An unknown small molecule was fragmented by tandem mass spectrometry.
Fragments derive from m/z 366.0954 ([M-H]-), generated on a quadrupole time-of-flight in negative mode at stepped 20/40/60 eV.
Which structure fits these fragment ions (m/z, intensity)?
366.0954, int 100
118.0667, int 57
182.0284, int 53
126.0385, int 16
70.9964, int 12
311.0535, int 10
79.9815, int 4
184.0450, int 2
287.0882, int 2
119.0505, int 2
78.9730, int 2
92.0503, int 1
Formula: C16H21N3O3S2
Smiles: CCc1nc(C)c(C(=O)N(C)C(C)c2ccc(S(N)(=O)=O)cc2)s1
